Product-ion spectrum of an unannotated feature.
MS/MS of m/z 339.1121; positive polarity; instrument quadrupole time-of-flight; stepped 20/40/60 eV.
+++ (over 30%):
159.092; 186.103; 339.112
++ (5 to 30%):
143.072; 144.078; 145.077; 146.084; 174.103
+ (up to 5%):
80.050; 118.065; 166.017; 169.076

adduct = [M+H]+
formula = C17H15ClN6
smiles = Cc1cc(C)n(-c2ccc(CNc3ncc(C#N)cc3Cl)cn2)n1
